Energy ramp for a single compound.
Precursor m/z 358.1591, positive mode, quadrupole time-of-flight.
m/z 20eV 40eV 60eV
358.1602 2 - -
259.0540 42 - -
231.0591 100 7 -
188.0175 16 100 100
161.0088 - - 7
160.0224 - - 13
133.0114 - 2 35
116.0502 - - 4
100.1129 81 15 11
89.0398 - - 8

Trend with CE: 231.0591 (C12H11N2OS+) dominant early, 188.0175 (C10H6NOS+) dominant late.
What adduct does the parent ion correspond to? [M+H]+
Annotate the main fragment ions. 259.0540 C13H11N2O2S+; 231.0591 C12H11N2OS+; 188.0175 C10H6NOS+; 160.0224 C9H6NS+; 100.1129 C6H14N+
Molecular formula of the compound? C19H23N3O2S
Give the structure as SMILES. CC(NC(=O)c1ncsc1-c1ccccc1)C(=O)N1CCCCC1C
